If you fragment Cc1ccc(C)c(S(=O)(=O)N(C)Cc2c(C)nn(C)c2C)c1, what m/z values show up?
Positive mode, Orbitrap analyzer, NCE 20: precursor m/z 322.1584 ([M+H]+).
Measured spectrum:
BEGIN PEAKS
119.085 ... 0.06
123.081 ... 0.06
123.092 ... 0.12
124.099 ... 0.05
133.076 ... 0.03
169.032 ... 0.36
212.074 ... 0.84
322.158 ... 1.00
END PEAKS
